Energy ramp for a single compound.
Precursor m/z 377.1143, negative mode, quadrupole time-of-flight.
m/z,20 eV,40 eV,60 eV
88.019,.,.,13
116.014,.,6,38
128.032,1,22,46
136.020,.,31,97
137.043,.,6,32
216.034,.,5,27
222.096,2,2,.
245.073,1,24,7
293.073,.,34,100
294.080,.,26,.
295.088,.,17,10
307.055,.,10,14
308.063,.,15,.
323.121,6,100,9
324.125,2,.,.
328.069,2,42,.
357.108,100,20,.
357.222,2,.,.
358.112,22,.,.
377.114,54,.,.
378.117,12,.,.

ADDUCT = [M-H]-
FRAGMENTS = 357.108 C19H18FN2O2S-, 328.069 C17H13FN2O2S-, 323.121 C19H19N2OS-, 308.063 C17H12N2O2S-, 307.055 C17H11N2O2S-, 137.043 C8H9S-, 136.020 C7H3FNO-, 128.032 C6H4F2N-
FORMULA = C19H20F2N2O2S
SMILES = c1(F)cccc(F)c1NC(=O)CN(CC)C(=O)c1csc2c1CCCC2
NAME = N-(2,6-difluorophenyl)-2-[N-ethyl-1-(4,5,6,7-tetrahydro-1-benzothiophen-3-yl)formamido]acetamide
